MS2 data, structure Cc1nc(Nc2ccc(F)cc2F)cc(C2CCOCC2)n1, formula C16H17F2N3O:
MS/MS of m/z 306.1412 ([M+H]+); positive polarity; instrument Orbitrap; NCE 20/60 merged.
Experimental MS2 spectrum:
strong (>30%): 306.1414 [C16H18F2N3O+]
medium (5-30%): 108.0805 259.0916 260.0993 [C14H12F2N3+] 288.1311 [C16H16F2N3+]
weak (<5%): 261.1073 273.1074 [C15H13F2N3+] 276.1310 [C15H16F2N3+]
